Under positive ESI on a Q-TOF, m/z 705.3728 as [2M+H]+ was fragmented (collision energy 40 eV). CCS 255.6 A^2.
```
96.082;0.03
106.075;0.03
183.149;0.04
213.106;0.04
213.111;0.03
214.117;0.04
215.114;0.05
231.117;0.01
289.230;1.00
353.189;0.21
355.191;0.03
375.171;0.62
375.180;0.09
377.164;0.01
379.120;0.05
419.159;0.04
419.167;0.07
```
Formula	C18H28N2O3S
Fragments	353.189 C18H29N2O3S+; 213.106 C10H17N2OS+; 183.149 C10H19N2O+; 96.082 C6H10N+
Rdbe	6
Smiles	S(=O)(=O)(Cc1cccc(C)c1)N1CCCC(CNC(=O)C(C)C)C1
